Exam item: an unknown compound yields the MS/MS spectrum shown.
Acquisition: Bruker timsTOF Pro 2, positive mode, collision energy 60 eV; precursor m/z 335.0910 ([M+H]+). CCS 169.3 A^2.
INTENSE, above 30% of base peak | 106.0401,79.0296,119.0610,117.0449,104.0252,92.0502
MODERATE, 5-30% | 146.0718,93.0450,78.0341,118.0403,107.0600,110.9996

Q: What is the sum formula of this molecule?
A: C15H15ClN4O3
Q: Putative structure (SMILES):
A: CC(CNC(=O)c1nccnc1C(N)=O)Oc1ccc(Cl)cc1
